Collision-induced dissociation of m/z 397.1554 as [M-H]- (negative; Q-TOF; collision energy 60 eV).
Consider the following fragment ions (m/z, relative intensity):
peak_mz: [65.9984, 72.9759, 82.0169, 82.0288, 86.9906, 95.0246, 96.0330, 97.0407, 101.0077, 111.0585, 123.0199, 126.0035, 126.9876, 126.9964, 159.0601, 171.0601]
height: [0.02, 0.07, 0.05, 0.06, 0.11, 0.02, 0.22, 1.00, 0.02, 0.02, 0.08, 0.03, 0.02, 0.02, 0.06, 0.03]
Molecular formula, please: C17H26N4O5S
Best-matching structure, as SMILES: Cc1cc(NC(=O)CSCC(=O)N2CCN(C(=O)OC(C)(C)C)CC2)no1
What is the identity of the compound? tert-butyl 4-[2-({[(5-methyl-1,2-oxazol-3-yl)carbamoyl]methyl}sulfanyl)acetyl]piperazine-1-carboxylate
